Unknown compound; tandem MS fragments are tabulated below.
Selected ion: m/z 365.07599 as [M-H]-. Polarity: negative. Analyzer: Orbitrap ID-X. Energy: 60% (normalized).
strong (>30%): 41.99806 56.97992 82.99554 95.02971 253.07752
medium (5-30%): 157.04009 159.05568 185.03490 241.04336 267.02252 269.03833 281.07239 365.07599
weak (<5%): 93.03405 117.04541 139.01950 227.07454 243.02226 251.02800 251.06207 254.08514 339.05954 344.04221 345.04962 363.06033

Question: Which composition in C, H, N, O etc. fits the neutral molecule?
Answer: C20H15FN2O2S
Question: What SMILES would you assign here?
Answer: O=C(Nc1ccc2c(c1)N(C(=O)c1cccs1)CC2)c1ccc(F)cc1
